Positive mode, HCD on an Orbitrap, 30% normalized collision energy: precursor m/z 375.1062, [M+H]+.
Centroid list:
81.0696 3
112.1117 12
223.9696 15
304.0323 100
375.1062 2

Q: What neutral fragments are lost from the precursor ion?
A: C4H9N (pyrrolidine) to 304.0323
Q: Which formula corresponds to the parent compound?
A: C17H24Cl2N2OS
Q: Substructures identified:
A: amide, tertiary amine, pyrrolidine, thiophene, aryl chloride
Q: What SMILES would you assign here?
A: CN(C(=O)Cc1cc(Cl)sc1Cl)C1CCCCC1N1CCCC1
